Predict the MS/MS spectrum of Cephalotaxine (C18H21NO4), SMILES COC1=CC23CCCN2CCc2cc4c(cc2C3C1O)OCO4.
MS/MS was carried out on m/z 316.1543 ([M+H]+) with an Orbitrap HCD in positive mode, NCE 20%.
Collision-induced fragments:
INTENSE [30-100%]: 316.1545 [C18H22NO4+] | MODERATE [5-30%]: 284.1285 [C17H18NO3+]
